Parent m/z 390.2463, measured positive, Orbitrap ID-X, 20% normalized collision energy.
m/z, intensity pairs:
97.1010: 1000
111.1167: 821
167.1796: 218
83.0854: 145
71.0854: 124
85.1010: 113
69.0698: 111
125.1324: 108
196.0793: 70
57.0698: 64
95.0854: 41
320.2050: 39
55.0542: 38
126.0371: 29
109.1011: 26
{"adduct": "[M+H]+", "candidate_formulas": "C17H34F3NO5 (+0.3 ppm), C23H35NO2S (+0.4 ppm), C16H35N7S2 (-1.3 ppm), C13H33F2N7O2S (+1.5 ppm), C20H36FNO3S (-2.5 ppm); 14 CHNOPSFCl formulas within 5 ppm", "formula": "C23H35NO2S", "fragments": "167.1796 C12H23+; 125.1324 C9H17+; 111.1167 C8H15+; 97.1010 C7H13+; 85.1010 C6H13+; 83.0854 C6H11+; 71.0854 C5H11+; 69.0698 C5H9+", "diagnostic_ions": "57.0698 = butyl cation", "rdbe": "7", "class": "Benzenoids > Benzene and substituted derivatives > Anilides", "smiles": "CCC(CC)CC1(C(=O)Nc2ccccc2SC(=O)C(C)C)CCCCC1", "name": "Dalcetrapib"}
